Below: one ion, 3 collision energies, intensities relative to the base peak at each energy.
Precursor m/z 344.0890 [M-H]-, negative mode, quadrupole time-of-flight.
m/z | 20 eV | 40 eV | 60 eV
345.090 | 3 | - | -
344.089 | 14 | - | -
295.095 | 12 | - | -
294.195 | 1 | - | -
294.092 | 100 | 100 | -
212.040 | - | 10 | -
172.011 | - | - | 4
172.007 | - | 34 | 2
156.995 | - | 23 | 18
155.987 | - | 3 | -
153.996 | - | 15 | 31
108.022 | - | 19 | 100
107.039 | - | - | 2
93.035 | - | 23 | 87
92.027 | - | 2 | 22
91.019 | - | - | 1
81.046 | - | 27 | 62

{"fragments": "294.092 C13H16N3O3S-; 172.007 C6H6NO3S-; 156.995 C6H5O3S-; 153.996 C6H4NO2S-; 93.035 C6H5O-; 81.046 C4H5N2-", "formula": "C14H17F2N3O3S", "smiles": "Cc1nccn1CCCNS(=O)(=O)c1ccccc1OC(F)F"}
